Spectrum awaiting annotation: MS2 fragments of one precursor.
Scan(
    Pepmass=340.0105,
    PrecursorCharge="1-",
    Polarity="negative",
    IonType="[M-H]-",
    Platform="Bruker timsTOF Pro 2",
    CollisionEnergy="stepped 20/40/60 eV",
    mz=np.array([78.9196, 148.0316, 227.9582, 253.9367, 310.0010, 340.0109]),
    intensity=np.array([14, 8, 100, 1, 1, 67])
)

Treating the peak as [M-H]- leaves a neutral of 340.0105 + 1.0073 = 341.0178 Da.
Elemental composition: C13H13BrFN3O2, +0.8 ppm, RDBE 8.
The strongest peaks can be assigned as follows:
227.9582 C7H4BrFN3-, loss of C6H8O2
148.0316 C7H3FN3-, loss of C6H9BrO2
78.9196 Br-, loss of C13H12FN3O2; bromide
Proposed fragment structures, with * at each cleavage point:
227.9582 *Nc1nc2cc(Br)c(F)cc2[nH]1
148.0316 *Nc1nc2cc(*)c(F)cc2[nH]1
Answer: C13H13BrFN3O2, O=C(Nc1nc2cc(Br)c(F)cc2[nH]1)C1CCCOC1
